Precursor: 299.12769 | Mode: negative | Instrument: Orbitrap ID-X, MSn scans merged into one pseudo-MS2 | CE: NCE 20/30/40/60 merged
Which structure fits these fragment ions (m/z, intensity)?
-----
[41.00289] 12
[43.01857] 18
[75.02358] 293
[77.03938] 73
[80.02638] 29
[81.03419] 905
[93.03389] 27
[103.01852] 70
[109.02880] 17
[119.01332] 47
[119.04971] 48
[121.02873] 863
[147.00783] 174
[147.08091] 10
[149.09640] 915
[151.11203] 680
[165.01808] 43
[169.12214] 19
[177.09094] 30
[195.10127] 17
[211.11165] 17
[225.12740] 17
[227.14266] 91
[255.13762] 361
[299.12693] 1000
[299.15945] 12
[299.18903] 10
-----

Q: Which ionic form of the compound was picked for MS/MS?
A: [M-H]-
Q: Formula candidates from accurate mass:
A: C9H19F3N6S (+1.9 ppm), C18H20O4 (-4.0 ppm), C16H19F3O2 (+4.2 ppm); 18 CHNOPSFCl formulas within 5 ppm
Q: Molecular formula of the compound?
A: C18H20O4
Q: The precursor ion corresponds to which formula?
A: C18H19O4-
Q: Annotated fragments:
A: 255.13762 C17H19O2-, 227.14266 C16H19O-, 151.11203 C10H15O-, 149.09640 C10H13O-, 147.00783 C8H3O3-, 121.02873 C7H5O2-, 81.03419 C5H5O-, 75.02358 C6H3-
Q: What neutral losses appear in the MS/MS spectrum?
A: CO2 (carbon dioxide) to 255.13762
Q: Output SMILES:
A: O=C(O)c1ccccc1C(=O)OC1CC2CC1C1CCCC21
